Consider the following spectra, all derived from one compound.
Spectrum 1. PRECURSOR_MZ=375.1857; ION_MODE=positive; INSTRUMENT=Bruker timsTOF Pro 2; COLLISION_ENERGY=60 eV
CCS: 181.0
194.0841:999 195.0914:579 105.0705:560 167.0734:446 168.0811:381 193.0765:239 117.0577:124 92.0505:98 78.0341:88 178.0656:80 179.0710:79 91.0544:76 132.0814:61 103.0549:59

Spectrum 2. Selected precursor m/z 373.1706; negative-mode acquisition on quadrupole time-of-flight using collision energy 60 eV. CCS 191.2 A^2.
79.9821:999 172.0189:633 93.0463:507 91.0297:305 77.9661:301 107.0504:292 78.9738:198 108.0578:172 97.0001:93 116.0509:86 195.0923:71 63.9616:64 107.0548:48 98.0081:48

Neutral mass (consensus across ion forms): 374.1784 from 375.1857 as [M+H]+; 374.1779 from 373.1706 as [M-H]-
Which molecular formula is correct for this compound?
C19H26N4O2S
What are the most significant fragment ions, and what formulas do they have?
from the [M-H]- precursor, 172.0189 C5H6N3O2S-; 93.0463 C5H5N2-; 91.0297 C5H3N2-; 79.9821 H2NO2S-; 77.9661 NO2S-
Compound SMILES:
CC1CCCCN1Cc1ccccc1CNc1ncccc1S(N)(=O)=O
